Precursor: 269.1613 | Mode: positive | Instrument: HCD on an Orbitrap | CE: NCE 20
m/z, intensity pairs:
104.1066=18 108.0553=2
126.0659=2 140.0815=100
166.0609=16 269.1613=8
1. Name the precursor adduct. [M+H]+
2. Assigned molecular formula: C12H20N4O3
3. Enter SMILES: COCc1ccnc(NC(=O)NC(CO)C(C)C)n1
